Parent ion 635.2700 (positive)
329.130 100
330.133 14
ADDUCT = [2M+Na]+
NEUTRAL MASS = 306.1402
FORMULA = C16H22N2O2S
INSTRUMENT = Bruker timsTOF Pro 2
COLLISION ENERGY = 40 eV
CCS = 235.2
